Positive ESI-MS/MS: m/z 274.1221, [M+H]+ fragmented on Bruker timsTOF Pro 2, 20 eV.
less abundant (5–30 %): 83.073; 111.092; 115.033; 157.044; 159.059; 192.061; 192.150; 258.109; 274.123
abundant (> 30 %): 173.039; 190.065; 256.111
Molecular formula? C11H19N3O3S. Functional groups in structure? alcohol; sulfonamide; imidazole. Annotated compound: 1-ethyl-2-methyl-N-[(1r,3s)-3-hydroxy-3-methylcyclobutyl]-1H-imidazole-4-sulfonamide. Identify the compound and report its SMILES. CCn1cc(S(=O)(=O)NC2CC(C)(O)C2)nc1C.
